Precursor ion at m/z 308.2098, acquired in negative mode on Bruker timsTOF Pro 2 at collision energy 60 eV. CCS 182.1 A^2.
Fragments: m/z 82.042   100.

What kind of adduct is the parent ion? [M-H]-. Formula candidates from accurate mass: C12H28FN5O3 (-1.8 ppm), C15H27N5O2 (+1.9 ppm), C13H32N3O3P (-3.4 ppm); 9 CHNOPSFCl formulas within 10 ppm. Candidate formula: C15H27N5O2. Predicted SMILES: CC(CN1CCOCC1)NC(=O)Nc1ccnn1C(C)(C)C. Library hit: 3-(1-tert-butyl-1H-pyrazol-5-yl)-1-[1-(morpholin-4-yl)propan-2-yl]urea.
